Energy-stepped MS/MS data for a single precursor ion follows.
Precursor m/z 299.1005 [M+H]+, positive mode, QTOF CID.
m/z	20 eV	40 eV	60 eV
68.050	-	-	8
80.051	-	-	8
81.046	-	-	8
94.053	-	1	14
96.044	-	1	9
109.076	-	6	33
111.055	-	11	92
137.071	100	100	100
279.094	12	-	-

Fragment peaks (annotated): 279.094 C14H13F2N2O2+, 137.071 C7H9N2O+, 111.055 C5H7N2O+, 109.076 C6H9N2+, 94.053 C5H6N2+
Formula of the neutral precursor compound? C14H13F3N2O2
What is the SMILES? Cc1cnn(CCOc2ccccc2C(F)(F)F)c(=O)c1
